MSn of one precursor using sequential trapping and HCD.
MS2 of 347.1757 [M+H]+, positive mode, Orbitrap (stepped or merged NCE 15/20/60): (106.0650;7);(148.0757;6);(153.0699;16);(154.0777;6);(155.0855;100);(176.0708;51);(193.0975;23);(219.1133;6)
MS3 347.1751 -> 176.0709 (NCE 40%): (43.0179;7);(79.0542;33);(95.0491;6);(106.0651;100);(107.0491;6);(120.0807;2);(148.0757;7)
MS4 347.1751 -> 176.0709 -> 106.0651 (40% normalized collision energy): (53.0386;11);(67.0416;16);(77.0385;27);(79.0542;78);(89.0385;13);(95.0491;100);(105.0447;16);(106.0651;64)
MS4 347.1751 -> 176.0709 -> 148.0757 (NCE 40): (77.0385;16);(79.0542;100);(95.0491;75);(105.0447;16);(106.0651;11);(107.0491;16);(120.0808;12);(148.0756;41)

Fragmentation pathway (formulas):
C22H23N2O2+ -(C12H13N)-> C10H10NO2+ -(C3H2O2)-> C7H8N+
C22H23N2O2+ -(C12H13N)-> C10H10NO2+ -(CO)-> C9H10NO+
1. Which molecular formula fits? C22H22N2O2
2. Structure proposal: CC(=O)Nc1ccc(C)c(C(=O)NC(C)c2cccc3ccccc23)c1
3. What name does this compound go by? PLpro inhibitor
